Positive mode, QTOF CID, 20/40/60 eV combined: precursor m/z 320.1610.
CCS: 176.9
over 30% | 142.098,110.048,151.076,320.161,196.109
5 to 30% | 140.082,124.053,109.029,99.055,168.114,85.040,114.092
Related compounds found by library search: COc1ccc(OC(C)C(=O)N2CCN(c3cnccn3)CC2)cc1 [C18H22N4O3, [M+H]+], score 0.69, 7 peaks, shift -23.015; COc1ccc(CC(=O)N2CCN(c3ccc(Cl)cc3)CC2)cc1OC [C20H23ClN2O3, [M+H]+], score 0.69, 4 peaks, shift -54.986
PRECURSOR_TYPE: [M+H]+
Neutral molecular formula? C16H21N3O4
Output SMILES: COc1ccc(OC(C)C(=O)N2CCN3C(=O)NCC3C2)cc1
So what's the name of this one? 7-[2-(4-methoxyphenoxy)propanoyl]-octahydroimidazo[1,5-a]pyrazin-3-one
